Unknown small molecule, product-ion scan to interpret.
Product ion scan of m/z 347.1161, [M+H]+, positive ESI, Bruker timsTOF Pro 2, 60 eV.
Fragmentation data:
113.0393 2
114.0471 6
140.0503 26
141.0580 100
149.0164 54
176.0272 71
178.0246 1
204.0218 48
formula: C18H19ClN2O3
smiles: Cc1ccc2cc(Cl)cc(C(=O)N3CCCCC3CC(=O)O)c2n1
